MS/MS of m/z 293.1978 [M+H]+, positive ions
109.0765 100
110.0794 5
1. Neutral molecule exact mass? 292.1899
2. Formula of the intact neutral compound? C15H24N4O2
3. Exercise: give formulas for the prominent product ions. 109.0765 C6H9N2+
4. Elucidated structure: Cc1nn(C)cc1CN1CCN(C(=O)C2CCCO2)CC1
5. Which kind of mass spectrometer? Bruker timsTOF Pro 2
6. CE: 20/40/60 eV combined
7. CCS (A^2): 173.2
